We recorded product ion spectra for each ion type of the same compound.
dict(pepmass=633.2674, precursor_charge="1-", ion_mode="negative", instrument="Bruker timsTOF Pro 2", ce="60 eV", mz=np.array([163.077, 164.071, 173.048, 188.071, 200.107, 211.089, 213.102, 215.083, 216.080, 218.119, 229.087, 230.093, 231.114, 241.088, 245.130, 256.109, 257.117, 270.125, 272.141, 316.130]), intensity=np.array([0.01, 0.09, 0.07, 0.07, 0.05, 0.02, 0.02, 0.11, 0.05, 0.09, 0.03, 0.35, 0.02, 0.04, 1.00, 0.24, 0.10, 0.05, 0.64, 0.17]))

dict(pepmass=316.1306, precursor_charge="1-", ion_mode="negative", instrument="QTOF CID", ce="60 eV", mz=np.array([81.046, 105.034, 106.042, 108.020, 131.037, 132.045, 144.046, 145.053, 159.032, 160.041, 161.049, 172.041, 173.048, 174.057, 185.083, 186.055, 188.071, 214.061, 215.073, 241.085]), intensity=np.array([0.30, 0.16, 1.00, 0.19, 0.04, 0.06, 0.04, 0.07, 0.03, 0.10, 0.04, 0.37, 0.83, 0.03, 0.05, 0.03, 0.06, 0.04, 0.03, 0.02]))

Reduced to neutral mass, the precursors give 317.1373 from 633.2674 as [2M-H]-, 317.1379 from 316.1306 as [M-H]-.
{"formula": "C16H19N3O4", "fragments": "from the [2M-H]- precursor, 316.130 C16H18N3O4-; 272.141 C15H18N3O2-; 256.109 C14H14N3O2-; 230.093 C12H12N3O2-; 215.083 C12H11N2O2-", "smiles": "COc1cc(C(=O)Nc2cnn(C(C)(C)C(=O)O)c2)ccc1C"}
